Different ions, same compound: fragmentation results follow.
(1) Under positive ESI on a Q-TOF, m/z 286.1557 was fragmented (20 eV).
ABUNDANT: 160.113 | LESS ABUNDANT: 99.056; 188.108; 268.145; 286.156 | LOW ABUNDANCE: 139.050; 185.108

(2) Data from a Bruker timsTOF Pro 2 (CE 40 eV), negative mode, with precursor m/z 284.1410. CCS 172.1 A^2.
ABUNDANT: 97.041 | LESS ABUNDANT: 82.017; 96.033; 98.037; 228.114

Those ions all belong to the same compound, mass 285.1484 from 286.1557 as [M+H]+, 285.1483 from 284.1410 as [M-H]-.
Provide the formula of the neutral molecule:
C16H19N3O2
Exercise: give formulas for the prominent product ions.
from the [M-H]- precursor, 228.114 C13H14N3O-; 97.041 C4H5N2O-; 96.033 C4H4N2O-; 82.017 C3H2N2O-
What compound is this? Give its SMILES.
Cc1cc(NC(=O)CNc2cccc3c2CCCC3)no1
